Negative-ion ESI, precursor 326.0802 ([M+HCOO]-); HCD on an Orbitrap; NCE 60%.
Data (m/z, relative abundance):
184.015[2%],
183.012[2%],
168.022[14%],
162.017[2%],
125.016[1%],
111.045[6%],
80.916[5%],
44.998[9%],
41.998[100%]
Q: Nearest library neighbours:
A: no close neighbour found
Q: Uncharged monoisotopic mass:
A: 281.0819
Q: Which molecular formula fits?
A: C14H16ClNO3
Q: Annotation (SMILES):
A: Cc1ccc(C(=O)NC2CCC(C(=O)O)C2)cc1Cl
